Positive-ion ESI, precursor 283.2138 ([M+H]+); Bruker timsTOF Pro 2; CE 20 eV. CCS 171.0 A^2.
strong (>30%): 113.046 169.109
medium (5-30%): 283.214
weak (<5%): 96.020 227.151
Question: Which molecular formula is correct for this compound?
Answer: C14H26N4O2
Question: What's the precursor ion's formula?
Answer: C14H27N4O2+
Question: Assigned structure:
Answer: CC(C)(C)n1cnc(C(=O)NC(C)(C)C(C)(C)CO)n1
